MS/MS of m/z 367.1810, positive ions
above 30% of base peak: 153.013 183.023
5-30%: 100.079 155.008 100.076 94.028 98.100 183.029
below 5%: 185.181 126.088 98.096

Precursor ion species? [M+H]+
Formulas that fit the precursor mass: C17H26N4O3S (+3.2 ppm), C12H26F4N4O2S (+6.7 ppm), C18H29ClF2O3 (-9.8 ppm); 61 CHNOPSFCl formulas within 10 ppm
Composition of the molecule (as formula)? C17H26N4O3S
Major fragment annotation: 100.076 C5H10NO+, 98.096 C6H12N+, 94.028 C5H4NO+
Characteristic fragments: 100.076 = methylene-morpholinium
Degree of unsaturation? 7
Proposed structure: O=C(Nc1nc2c(s1)COCC2)N1CCCC(CN2CCOCC2)C1
MS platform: Bruker timsTOF Pro 2
Energy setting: 60 eV
Collision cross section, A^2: 186.4
